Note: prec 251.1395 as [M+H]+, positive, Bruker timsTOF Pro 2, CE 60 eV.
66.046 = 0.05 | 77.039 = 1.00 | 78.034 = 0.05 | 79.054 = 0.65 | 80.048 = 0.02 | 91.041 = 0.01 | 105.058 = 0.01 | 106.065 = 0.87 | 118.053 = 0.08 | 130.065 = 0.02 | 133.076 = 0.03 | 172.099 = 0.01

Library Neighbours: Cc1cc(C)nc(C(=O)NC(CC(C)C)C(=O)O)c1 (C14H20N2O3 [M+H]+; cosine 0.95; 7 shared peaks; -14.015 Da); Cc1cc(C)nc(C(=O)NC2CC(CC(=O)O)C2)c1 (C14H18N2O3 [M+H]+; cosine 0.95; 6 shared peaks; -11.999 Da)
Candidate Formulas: C13H18N2O3 (+1.9 ppm), C11H20F2N2S (+2.8 ppm), C8H19ClN6O (+5.3 ppm), C13H21ClF2 (+9.0 ppm), C13H18F4 (-9.0 ppm); 10 CHNOPSFCl formulas within 10 ppm
Formula: C13H18N2O3
Groups: carboxylic acid; amide; pyridine
Smiles: CCc1ccnc(C(=O)NC(C(=O)O)C(C)C)c1
